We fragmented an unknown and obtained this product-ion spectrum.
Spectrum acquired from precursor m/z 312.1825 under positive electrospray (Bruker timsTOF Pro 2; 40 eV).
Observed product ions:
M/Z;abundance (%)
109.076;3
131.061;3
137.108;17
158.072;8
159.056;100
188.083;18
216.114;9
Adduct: [M+H]+
Fragments: 216.114 C12H14N3O+; 188.083 C10H10N3O+; 159.056 C9H7N2O+; 158.072 C9H8N3+; 137.108 C8H13N2+
Formula: C17H21N5O
Groups: amide, pyridine, imidazole, pyrazole
Smiles: c1(C)cc(C)nn1CCCNC(=O)c1cn2ccc(C)cc2n1
